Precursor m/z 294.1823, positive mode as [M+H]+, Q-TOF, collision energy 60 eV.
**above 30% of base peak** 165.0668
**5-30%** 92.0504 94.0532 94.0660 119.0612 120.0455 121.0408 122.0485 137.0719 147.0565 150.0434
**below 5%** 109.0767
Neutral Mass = 293.1739
Fragments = 165.0668 C8H9N2O2+, 150.0434 C7H6N2O2+, 137.0719 C7H9N2O+, 122.0485 C6H6N2O+, 121.0408 C6H5N2O+, 119.0612 C7H7N2+, 94.0660 C6H8N+, 92.0504 C6H6N+
Formula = C15H23N3O3
Rdbe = 6
Groups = urea; pyridine
Smiles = CCN(CC1CCCO1)C(=O)Nc1cn(C)c(=O)cc1C
